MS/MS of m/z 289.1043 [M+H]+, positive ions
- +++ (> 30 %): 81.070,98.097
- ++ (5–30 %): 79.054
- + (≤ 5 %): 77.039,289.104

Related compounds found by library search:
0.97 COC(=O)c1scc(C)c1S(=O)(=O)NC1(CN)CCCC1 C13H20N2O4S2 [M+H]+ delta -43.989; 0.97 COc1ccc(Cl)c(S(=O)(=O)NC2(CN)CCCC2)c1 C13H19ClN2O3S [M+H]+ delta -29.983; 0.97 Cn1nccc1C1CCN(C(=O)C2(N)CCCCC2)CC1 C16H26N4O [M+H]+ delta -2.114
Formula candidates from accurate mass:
C12H20N2O2S2 (+1.4 ppm), C9H19ClF2N4S (-5.8 ppm), C13H21O3PS (+7.4 ppm), C12H14F6O (+7.4 ppm); 43 CHNOPSFCl formulas within 10 ppm
Proposed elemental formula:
C12H20N2O2S2
Title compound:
N-[1-(aminomethyl)cyclopentyl]-5-ethylthiophene-2-sulfonamide
Enter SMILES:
CCc1ccc(S(=O)(=O)NC2(CN)CCCC2)s1
Which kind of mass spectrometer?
Bruker timsTOF Pro 2
Collision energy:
stepped 20/40/60 eV
Collision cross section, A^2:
167.7
